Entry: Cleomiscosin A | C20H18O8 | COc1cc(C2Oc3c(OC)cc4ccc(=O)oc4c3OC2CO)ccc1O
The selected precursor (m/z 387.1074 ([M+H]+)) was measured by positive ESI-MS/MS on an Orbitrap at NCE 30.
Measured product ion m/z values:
(130.0413; 0.07)
(131.0491; 0.36)
(133.0648; 0.07)
(137.0597; 0.03)
(145.0648; 0.13)
(147.0441; 0.06)
(149.0596; 0.05)
(150.0676; 0.10)
(161.0598; 0.20)
(162.0676; 1.00)
(163.0752; 0.08)
(179.0340; 0.03)
(207.0291; 0.27)
(209.0448; 0.13)
(229.0497; 0.03)
(249.0549; 0.04)
(277.0499; 0.04)
(309.0760; 0.03)
(337.0710; 0.76)
(369.0977; 0.03)
